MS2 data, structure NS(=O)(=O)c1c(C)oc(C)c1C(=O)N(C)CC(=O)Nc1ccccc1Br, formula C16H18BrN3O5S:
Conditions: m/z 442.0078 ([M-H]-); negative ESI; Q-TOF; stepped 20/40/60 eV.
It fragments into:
high [above 30% of base peak] | 78.919 [Br-], 271.041 [C10H11N2O5S-], 442.009 [C16H17BrN3O5S-]
mid [5-30%] | 79.982 [H2NO2S-], 164.072 [C9H10NO2-], 169.961 [C6H5BrN-], 200.001 [C7H6NO4S-], 240.998 [C9H10BrN2O-], 245.059 [C9H13N2O4S-]
low [below 5%] | 61.970 [NOS-], 122.060 [C7H8NO-], 136.074, 154.049, 154.053
CCS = 190.3
